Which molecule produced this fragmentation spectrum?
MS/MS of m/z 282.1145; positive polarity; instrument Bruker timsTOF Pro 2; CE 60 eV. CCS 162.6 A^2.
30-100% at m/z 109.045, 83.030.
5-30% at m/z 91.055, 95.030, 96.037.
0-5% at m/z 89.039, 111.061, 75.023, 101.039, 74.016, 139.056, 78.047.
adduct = [M+H]+
neutral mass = 281.1063
formula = C14H16FNO4
rdbe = 7
name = 2-[N-cyclopropyl-2-(2-fluoro-5-methylphenoxy)acetamido]acetic acid
smiles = Cc1ccc(F)c(OCC(=O)N(CC(=O)O)C2CC2)c1
